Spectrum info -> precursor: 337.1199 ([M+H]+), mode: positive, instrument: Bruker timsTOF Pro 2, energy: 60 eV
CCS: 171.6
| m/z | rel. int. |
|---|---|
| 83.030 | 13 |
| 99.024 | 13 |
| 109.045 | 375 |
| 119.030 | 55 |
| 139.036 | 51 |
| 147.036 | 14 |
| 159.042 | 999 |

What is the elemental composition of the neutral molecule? C14H19F3N2O2S
Give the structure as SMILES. CS(=O)(=O)NC1CCN(Cc2cccc(C(F)(F)F)c2)CC1
